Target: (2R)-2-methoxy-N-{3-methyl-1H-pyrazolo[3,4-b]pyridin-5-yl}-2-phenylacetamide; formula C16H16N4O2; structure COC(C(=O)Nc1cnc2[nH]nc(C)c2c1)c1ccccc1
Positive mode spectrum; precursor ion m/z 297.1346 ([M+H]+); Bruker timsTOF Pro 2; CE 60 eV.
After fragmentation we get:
# over 30%
77.040 [C6H5+] / 132.057 [C7H6N3+] / 133.064 [C9H9O+] / 168.070 / 169.077 / 194.075 / 207.092 / 221.083 [C13H9N4+] / 235.099 [C14H11N4+]
# 5 to 30%
93.046 / 104.050 [C7H6N+] / 115.055 [C9H7+] / 134.072 [C7H8N3+] / 142.066 / 167.074 / 181.079 / 193.077 / 237.114 [C14H13N4+]
CCS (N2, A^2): 177.5
